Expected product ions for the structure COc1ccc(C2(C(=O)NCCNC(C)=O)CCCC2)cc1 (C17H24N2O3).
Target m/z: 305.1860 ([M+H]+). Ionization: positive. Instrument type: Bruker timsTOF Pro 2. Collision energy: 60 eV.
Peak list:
77.0388 5 C6H5+
78.0462 3 C6H6+
91.0548 10 C7H7+
119.0498 3 C8H7O+
121.0654 100 C8H9O+
134.0733 7 C9H10O+
175.1126 2 C12H15O+
